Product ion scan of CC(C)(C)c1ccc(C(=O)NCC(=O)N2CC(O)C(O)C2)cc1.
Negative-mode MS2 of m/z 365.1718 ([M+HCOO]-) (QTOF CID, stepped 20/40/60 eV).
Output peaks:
<mz_values>113.0352 172.1133 190.1244 216.1031 247.1450 301.1548 319.1659</mz_values>
<intensity_values>23 48 29 126 309 41 999</intensity_values>
<ann>"C4H5N2O2-" "C12H14N-" "C12H16NO-" "C13H14NO2-" "C14H19N2O2-" "C17H21N2O3-" "C17H23N2O4-"</ann>
Collision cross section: 199.8
